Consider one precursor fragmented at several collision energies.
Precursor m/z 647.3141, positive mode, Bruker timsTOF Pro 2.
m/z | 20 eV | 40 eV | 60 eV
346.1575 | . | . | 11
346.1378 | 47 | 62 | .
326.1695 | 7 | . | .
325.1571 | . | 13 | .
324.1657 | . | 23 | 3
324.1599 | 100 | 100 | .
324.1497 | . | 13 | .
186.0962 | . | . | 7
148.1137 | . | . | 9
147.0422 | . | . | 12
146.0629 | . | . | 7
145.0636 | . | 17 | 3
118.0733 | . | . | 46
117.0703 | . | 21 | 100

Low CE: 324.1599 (C20H22NO3+) most intense. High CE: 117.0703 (C9H9+) most intense.
adduct	[2M+H]+
formula	C20H21NO3
name	N-[(2,3-dihydro-1,4-benzodioxin-2-yl)methyl]-N-methyl-1-phenylcyclopropane-1-carboxamide
smiles	CN(CC1COc2ccccc2O1)C(=O)C1(c2ccccc2)CC1
